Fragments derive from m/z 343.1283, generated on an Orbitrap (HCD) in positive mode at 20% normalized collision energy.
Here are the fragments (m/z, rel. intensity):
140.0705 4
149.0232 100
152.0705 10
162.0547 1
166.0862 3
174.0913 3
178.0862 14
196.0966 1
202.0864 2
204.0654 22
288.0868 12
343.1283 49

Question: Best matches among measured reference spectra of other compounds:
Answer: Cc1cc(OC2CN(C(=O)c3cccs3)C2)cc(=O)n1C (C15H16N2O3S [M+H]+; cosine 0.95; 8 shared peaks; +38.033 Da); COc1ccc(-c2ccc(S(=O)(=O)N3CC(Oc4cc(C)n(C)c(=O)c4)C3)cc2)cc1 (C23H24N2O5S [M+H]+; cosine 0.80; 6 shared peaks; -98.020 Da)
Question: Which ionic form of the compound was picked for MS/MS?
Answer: [M+H]+
Question: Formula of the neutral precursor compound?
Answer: C18H18N2O5
Question: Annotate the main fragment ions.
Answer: 204.0654 C11H10NO3+; 178.0862 C10H12NO2+; 152.0705 C8H10NO2+; 149.0232 C8H5O3+; 140.0705 C7H10NO2+
Question: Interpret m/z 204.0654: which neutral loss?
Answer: C7H9NO2
Question: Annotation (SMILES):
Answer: Cc1cc(OC2CN(C(=O)c3ccc4c(c3)OCO4)C2)cc(=O)n1C
